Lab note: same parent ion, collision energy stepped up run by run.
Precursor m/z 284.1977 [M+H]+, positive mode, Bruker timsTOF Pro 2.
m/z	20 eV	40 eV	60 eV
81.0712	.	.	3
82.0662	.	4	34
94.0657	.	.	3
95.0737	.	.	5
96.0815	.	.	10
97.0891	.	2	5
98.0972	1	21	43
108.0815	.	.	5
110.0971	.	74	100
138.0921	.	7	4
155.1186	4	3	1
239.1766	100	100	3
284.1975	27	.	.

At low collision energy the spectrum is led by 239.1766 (C13H23N2O2+); at high energy, 110.0971 (C7H12N+) takes over.
1. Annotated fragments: 239.1766 C13H23N2O2+, 110.0971 C7H12N+, 98.0972 C6H12N+, 82.0662 C5H8N+
2. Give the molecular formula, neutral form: C14H25N3O3
3. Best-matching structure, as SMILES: CC1(C(N)=O)CCCCN1CC(=O)NC1CCOCC1
